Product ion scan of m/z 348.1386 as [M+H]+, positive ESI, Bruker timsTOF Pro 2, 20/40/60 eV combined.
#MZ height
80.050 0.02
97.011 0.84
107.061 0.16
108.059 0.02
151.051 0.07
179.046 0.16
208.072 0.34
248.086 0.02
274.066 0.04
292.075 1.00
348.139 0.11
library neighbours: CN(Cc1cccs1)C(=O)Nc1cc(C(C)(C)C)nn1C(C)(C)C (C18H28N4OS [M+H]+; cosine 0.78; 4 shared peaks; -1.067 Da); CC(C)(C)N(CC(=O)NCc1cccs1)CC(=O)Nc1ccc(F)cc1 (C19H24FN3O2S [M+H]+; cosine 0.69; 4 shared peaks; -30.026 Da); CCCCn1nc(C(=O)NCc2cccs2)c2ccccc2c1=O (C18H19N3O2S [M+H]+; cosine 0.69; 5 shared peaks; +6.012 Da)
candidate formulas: C17H21N3O3S (+2.8 ppm), C14H22F5NOS (-8.4 ppm), C14H23ClFN5S (-9.6 ppm), C14H23Cl2N5O (+9.7 ppm); 72 CHNOPSFCl formulas within 10 ppm
formula: C17H21N3O3S
fragments: 292.075 C13H14N3O3S+, 274.066 C13H12N3O2S+, 208.072 C9H10N3O3+, 179.046 C8H7N2O3+, 151.051 C7H7N2O2+, 107.061 C6H7N2+, 97.011 C5H5S+
rdbe: 9
smiles: CC(C)(C)n1cc(C2C(C(=O)O)CC(=O)N2Cc2ccsc2)cn1
